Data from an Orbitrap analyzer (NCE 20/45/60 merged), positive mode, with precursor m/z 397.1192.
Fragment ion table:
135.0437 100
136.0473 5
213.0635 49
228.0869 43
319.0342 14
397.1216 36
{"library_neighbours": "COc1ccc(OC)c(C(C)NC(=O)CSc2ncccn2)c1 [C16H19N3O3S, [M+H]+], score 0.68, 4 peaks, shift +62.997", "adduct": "[M+Na]+", "candidate_formulas": "C19H22N2O4S (-0.1 ppm), C10H21F6N4O2P (-1.7 ppm), C21H23ClO4 (+4.0 ppm); 60 CHNOPSFCl formulas within 5 ppm", "formula": "C19H22N2O4S", "fragments": "228.0869 C11H13N2NaO2+; 213.0635 C10H10N2NaO2+", "smiles": "COc1ccc(NS(=O)(=O)CCc2ccccc2)cc1N1CCCC1=O"}
